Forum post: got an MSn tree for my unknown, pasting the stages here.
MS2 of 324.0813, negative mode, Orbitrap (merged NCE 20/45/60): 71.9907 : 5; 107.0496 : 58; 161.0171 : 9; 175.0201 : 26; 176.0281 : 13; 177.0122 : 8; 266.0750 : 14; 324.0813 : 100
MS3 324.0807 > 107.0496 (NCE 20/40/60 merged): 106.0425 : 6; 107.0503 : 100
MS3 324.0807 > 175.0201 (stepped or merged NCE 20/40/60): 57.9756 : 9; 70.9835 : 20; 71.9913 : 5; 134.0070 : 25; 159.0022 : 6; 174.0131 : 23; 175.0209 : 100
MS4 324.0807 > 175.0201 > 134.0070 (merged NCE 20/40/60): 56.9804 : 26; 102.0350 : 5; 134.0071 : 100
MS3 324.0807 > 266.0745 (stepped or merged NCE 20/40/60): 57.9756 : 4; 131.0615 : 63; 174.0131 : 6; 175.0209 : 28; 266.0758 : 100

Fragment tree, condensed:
C17H14N3O2S- -(C10H7N3OS)-> C7H7O-
C17H14N3O2S- -(C2H2O2)-> C15H12N3S-
Adduct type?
[M-H]-
Empirical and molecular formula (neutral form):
C17H15N3O2S
Structure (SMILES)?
C(Oc1ccccc1C)C(=O)Nc1nc(-c2ccncc2)cs1
